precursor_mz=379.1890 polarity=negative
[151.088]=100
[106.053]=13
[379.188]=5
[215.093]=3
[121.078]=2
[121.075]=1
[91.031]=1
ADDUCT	[M-H]-
NEUTRAL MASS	380.1961
FORMULA	C20H24N6O2
FRAGMENTS	151.088 C8H11N2O-, 106.053 C6H6N2-
NAME	rac-5-ethyl-N-{[(2R,3S)-2-(1H-pyrazol-4-yl)oxan-3-yl]methyl}-1-(pyridin-2-yl)-1H-pyrazole-4-carboxamide
SMILES	C1(c2cn[nH]c2)OCCCC1CNC(=O)c1cnn(-c2ccccn2)c1CC
INSTRUMENT	Bruker timsTOF Pro 2
COLLISION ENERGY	20/40/60 eV combined
CCS	198.3
